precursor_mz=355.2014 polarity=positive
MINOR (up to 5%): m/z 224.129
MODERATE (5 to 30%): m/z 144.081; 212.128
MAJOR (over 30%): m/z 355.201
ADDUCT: [M+H]+
CANDIDATE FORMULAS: C21H26N2O3 (-0.6 ppm), C12H28FN6O3P (-0.9 ppm), C21H29ClF2 (+4.3 ppm); 19 CHNOPSFCl formulas within 5 ppm
FORMULA: C21H26N2O3
NP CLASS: Alkaloids; Tryptophan alkaloids
GROUPS: ester; alcohol; methoxy; tertiary amine; benzene ring; indole; piperidine
SMILES: c1cccc2[nH]c3c(c12)CCN1CC2CCC(O)C(C(=O)OC)C2CC31
MAIN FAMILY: Apocynaceae
INSTRUMENT: Orbitrap ID-X
COLLISION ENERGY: NCE 20
